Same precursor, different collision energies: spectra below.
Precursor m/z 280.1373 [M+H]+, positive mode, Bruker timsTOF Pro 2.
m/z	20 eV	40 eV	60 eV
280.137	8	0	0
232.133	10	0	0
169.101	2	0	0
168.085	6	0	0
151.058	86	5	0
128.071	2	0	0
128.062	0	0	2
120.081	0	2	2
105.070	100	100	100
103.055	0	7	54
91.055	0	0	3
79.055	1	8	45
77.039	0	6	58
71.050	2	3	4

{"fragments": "151.058 C9H11S+; 105.070 C8H9+; 103.055 C8H7+; 79.055 C6H7+; 77.039 C6H5+", "formula": "C15H21NO2S", "smiles": "CSCc1cccc(CNC(=O)CC2CCCO2)c1", "name": "N-({3-[(methylsulfanyl)methyl]phenyl}methyl)-2-(oxolan-2-yl)acetamide"}
